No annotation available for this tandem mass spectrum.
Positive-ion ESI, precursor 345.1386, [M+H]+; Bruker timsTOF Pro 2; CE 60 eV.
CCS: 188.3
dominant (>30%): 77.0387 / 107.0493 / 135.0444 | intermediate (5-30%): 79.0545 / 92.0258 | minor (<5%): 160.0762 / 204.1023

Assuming [M+H]+, subtracting the adduct gives 345.1386 - 1.0073 = 344.1313 Da for the neutral.
Taking C17H20N4O2S from the 72 candidates at 10 ppm (+1.8 ppm error, RDBE 10).
Assign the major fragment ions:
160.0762 C10H10NO+, loss of C7H11N3OS
135.0444 C8H7O2+, loss of C9H14N4S; methylenedioxybenzyl or methoxybenzoyl
107.0493 C7H7O+, loss of C10H14N4OS
79.0545 C6H7+, loss of C11H14N4O2S
77.0387 C6H5+, loss of C11H16N4O2S; phenyl
We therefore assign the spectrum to c1cc(C(=O)N2CCN(c3nc(C4CC4)ns3)CC2)ccc1OC, a compound of formula C17H20N4O2S.
